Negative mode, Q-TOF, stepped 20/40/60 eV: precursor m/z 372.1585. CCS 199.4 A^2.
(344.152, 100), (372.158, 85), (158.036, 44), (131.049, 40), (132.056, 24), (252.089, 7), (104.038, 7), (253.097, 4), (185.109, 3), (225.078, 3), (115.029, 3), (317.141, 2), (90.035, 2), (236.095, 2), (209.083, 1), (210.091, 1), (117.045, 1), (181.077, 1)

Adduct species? [M-H]-
Neutral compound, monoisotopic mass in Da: 373.1651
State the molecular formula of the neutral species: C20H19N7O
Identify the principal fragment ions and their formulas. 132.056 C7H6N3-; 104.038 C6H4N2-
RDBE: 15
Structure, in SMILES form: Cc1nn(Cc2ccccc2)c(C)c1C(=O)Nc1cccc(-n2cnnn2)c1
